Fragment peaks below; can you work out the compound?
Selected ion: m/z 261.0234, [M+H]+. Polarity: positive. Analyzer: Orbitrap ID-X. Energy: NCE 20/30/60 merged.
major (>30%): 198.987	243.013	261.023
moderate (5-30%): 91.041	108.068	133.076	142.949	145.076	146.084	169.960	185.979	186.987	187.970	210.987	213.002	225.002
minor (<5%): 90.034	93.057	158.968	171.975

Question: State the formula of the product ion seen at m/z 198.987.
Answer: C7H8BrN2+
Question: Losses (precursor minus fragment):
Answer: H2O (water) to 243.013
Question: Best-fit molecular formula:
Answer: C9H13BrN2O2
Question: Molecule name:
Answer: 2-[(5-bromo-6-methylpyridin-2-yl)amino]propane-1,3-diol
Question: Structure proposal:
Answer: c1(NC(CO)CO)ccc(Br)c(C)n1
